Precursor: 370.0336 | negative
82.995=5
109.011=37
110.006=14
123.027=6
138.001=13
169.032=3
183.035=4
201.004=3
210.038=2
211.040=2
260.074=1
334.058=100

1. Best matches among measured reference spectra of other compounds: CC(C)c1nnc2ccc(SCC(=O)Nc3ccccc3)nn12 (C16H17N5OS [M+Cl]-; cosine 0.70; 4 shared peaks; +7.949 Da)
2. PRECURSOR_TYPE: [M+Cl]-
3. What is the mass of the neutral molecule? 335.0650
4. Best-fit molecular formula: C16H17NO3S2
5. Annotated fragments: 138.001 C6H4NOS-; 110.006 C5H4NS-; 109.011 C6H5S-
6. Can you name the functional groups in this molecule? ester; amide; thioether; benzene ring; thiophene
7. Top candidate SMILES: Cc1cc(NC(=O)CSc2ccccc2)sc1C(=O)OCC
8. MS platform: Orbitrap ID-X
9. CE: stepped or merged NCE 15/20/60
